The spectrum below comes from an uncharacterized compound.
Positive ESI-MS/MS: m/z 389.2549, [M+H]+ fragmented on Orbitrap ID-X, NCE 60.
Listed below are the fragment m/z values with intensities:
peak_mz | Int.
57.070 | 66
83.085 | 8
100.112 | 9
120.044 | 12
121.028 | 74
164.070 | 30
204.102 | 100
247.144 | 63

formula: C21H32N4O3
smiles: CC(C)(C)C(=O)Nc1ccc(C(=O)NCCNC(=O)NC2CCCCC2)cc1
